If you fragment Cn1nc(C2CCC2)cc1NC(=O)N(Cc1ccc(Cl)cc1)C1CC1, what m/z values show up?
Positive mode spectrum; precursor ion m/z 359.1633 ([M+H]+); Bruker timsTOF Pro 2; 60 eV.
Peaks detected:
>30%: 150.067 | 5-30%: 125.016 [C7H6Cl+] | <5%: 178.099; 122.072 [C6H8N3+]; 83.025; 95.061 [C5H7N2+]; 107.061 [C6H7N2+]
Collision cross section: 194.9
